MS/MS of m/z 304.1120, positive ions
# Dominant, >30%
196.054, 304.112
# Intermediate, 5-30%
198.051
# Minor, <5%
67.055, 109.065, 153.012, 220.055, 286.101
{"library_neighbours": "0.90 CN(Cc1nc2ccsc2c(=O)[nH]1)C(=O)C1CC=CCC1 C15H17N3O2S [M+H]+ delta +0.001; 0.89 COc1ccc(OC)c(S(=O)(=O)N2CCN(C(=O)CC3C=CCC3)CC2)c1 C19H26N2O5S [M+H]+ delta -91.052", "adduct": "[M+H]+", "formula": "C15H17N3O2S", "fragments": "196.054 C8H10N3OS+; 153.012 C6H5N2OS+", "smiles": "CN(Cc1nc2ccsc2c(=O)[nH]1)C(=O)CC1C=CCC1", "instrument": "Bruker timsTOF Pro 2", "collision_energy": "20 eV", "ccs": "170.5"}
